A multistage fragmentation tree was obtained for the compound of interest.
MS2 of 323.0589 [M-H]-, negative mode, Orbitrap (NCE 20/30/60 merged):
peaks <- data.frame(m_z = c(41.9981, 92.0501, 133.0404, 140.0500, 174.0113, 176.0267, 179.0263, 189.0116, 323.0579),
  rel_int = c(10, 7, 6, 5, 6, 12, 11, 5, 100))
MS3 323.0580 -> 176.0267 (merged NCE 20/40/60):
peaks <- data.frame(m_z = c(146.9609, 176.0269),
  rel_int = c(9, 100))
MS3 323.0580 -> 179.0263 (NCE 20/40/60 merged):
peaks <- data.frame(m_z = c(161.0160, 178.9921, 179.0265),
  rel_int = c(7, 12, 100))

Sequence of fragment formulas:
C18H12ClN2O2- -(C8H5NO2)-> C10H7ClN-
Which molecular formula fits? C18H13ClN2O2
Structure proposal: O=C1NN(c2ccccc2)C(=O)C1=CC=Cc1ccccc1Cl
What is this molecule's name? CPYPP
